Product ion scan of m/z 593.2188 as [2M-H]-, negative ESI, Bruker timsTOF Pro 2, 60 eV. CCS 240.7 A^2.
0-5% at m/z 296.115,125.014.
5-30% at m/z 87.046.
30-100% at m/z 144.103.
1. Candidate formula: C15H20ClNO3
2. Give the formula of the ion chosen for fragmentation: C30H39Cl2N2O6-
3. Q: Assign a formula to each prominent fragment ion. 144.103 C7H14NO2-; 87.046 C4H7O2-
4. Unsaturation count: 6
5. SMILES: C(=O)(O)C(C)(C)C(C)(C)NC(=O)Cc1cccc(Cl)c1
